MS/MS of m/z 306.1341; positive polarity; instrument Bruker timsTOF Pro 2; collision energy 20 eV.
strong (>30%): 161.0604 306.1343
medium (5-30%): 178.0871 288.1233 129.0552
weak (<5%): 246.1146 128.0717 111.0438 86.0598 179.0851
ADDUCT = [M+H]+
NEUTRAL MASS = 305.1263
PRECURSOR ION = C16H20NO5+
FRAGMENTS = 288.1233 C16H18NO4+, 246.1146 C14H16NO3+, 178.0871 C10H12NO2+, 161.0604 C10H9O2+, 129.0552 C6H9O3+
NEUTRAL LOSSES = H2O (water) to 288.1233, C2H4O2 (acetic acid) to 246.1146
FORMULA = C16H19NO5
GROUPS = carboxylic acid; amide; benzene ring
SMILES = O=C(O)CC1(NC(=O)c2ccc3c(c2)CCOC3)CCOC1
NAME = 2-[3-(3,4-dihydro-1H-2-benzopyran-6-amido)oxolan-3-yl]acetic acid
